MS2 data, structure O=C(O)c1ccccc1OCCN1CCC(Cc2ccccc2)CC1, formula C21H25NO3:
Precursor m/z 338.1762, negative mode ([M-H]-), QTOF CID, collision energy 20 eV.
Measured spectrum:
strong (>30%): 174.129 [C12H16N-] 338.176 [C21H24NO3-] 93.035 [C6H5O-]
medium (5-30%): 294.185 [C20H24NO-] 119.051 [C8H7O-] 91.055 [C7H7-]
weak (<5%): 117.072 [C9H9-]
